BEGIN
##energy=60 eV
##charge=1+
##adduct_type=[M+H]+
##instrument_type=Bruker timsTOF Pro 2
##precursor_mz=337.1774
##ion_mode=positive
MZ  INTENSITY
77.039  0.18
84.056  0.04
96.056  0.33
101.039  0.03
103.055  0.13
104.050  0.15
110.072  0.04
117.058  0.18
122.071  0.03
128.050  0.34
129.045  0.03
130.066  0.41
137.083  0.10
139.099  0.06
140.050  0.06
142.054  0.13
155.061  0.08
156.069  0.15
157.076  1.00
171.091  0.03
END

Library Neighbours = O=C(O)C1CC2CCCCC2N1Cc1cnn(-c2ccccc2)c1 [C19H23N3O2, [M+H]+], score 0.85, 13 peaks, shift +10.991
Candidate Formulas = C16H29ClO5 (-0.7 ppm), C18H20N6O (+0.8 ppm), C18H28N2S2 (+2.2 ppm), C17H27F3OS (-10.0 ppm); 42 CHNOPSFCl formulas within 10 ppm
Formula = C18H20N6O
Fragments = 157.076 C10H9N2+; 128.050 C9H6N+; 96.056 C4H6N3+
Smiles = Cc1nnc2n1CCN(C(=O)CCc1cnn(-c3ccccc3)c1)C2
Name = 1-{3-methyl-5H,6H,7H,8H-[1,2,4]triazolo[4,3-a]pyrazin-7-yl}-3-(1-phenyl-1H-pyrazol-4-yl)propan-1-one
